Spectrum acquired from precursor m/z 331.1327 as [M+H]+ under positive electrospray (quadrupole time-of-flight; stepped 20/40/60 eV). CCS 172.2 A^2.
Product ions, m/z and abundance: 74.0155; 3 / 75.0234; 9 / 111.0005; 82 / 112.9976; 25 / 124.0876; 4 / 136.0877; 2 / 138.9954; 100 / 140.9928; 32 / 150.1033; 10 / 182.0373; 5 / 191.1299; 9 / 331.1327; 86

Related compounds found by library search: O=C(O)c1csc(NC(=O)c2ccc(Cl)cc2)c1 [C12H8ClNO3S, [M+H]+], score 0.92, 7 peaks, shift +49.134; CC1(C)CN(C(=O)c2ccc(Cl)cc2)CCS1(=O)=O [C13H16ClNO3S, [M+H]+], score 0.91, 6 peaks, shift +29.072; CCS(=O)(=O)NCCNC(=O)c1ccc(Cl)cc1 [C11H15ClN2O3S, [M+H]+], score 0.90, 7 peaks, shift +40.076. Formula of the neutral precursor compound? C17H19ClN4O. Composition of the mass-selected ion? C17H20ClN4O+. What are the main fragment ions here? 191.1299 C10H15N4+, 182.0373 C9H9ClNO+, 150.1033 C8H12N3+, 138.9954 C7H4ClO+, 124.0876 C6H10N3+, 111.0005 C6H4Cl+, 75.0234 C6H3+, 74.0155 C6H2+. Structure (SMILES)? Cc1cnc(N2CCN(C(=O)c3cccc(Cl)c3)CC2)nc1C.
